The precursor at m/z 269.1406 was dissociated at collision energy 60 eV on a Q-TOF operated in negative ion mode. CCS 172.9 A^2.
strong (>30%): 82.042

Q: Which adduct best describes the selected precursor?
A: [M-H]-
Q: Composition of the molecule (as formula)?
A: C15H18N4O
Q: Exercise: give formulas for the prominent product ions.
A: 82.042 C3H4N3-
Q: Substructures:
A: amide; benzene ring
Q: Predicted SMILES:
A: Cc1nncn1CCNC(=O)c1cccc(C2CC2)c1
Q: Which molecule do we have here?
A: 3-cyclopropyl-N-[2-(3-methyl-4H-1,2,4-triazol-4-yl)ethyl]benzamide
